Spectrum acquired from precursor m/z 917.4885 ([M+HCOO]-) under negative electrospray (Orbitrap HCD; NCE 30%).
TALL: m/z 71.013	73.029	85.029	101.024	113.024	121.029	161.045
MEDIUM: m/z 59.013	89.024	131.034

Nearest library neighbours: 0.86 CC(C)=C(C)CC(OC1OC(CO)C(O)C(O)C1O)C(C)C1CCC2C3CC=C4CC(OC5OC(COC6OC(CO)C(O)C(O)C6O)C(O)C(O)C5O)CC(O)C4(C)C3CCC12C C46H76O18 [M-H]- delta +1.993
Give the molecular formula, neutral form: C48H72O14
Write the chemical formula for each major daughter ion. 161.045 C6H9O5-; 121.029 C7H5O2-; 113.024 C5H5O3-; 101.024 C4H5O3-; 89.024 C3H5O3-; 85.029 C4H5O2-; 73.029 C3H5O2-; 71.013 C3H3O2-
Molecule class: Lipids and lipid-like molecules > Prenol lipids > Triterpenoids
Biosynthetic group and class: Terpenoids / Triterpenoids
What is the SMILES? CC1(C)CC(OC(=O)c2ccccc2)C2(CO)C(O)CC3(C)C(=CCC4C5(C)CCC(OC6OCC(O)C(OC7OC(CO)C(O)C(O)C7O)C6O)C(C)(C)C5CCC43C)C2C1
Which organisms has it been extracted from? Glochidion eriocarpum
